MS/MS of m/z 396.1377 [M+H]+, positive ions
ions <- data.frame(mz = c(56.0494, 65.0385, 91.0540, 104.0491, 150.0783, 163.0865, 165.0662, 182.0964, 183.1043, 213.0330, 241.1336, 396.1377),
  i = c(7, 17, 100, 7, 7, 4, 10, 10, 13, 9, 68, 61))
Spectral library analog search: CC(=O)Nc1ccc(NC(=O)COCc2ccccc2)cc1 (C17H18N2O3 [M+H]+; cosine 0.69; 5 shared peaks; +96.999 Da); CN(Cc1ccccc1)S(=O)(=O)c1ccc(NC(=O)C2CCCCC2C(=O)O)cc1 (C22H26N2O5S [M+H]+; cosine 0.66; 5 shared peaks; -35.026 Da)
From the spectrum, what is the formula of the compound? C21H21N3O3S
Major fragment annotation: 213.0330 C8H9N2O3S+, 182.0964 C13H12N+, 91.0540 C7H7+
Which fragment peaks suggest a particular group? 91.0540 = benzyl/tropylium
Structure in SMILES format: O=C1NCCCn2cc(S(=O)(=O)N(Cc3ccccc3)c3ccccc3)cc21
Identity: N-BENZYL-1-OXO-N-PHENYL-1H,2H,3H,4H,5H-PYRROLO[1,2-A][1,4]DIAZEPINE-8-SULFONAMIDE
MS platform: Orbitrap ID-X, MSn scans merged into one pseudo-MS2
Collision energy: merged NCE 15/20/30/40/60
